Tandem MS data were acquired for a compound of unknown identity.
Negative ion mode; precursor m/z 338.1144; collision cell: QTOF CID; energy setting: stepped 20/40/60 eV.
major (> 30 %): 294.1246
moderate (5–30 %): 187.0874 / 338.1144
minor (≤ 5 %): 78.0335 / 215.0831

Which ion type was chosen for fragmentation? [M-H]-
Mass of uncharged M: 339.1219
Q: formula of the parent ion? C18H16N3O4-
Fragment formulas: 294.1246 C17H16N3O2-; 187.0874 C11H11N2O-
Suggest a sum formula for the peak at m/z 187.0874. C11H11N2O-
Identify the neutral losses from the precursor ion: CO2 (carbon dioxide) to 294.1246
Give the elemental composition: C18H17N3O4
Unsaturation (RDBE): 12
Which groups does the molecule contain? carboxylic acid; amide; lactam; benzene ring; pyridine
In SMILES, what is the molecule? O=C(NC1CCN(Cc2ccccc2)C1=O)c1ccc(C(=O)O)nc1
